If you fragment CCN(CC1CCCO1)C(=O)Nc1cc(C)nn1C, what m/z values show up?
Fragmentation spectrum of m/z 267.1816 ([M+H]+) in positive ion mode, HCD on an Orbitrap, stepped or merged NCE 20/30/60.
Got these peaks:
+++, > 30 %: 138.066 [C6H8N3O+]; 130.123 [C7H16NO+]
++, 5–30 %: 267.182 [C13H23N4O2+]; 69.044 [C3H5N2+]; 110.071 [C5H8N3+]; 156.102 [C8H14NO2+]; 85.065 [C5H9O+]; 83.049 [C5H7O+]; 128.107 [C7H14NO+]
+, ≤ 5 %: 55.054 [C4H7+]; 67.054 [C5H7+]; 84.080 [C5H10N+]
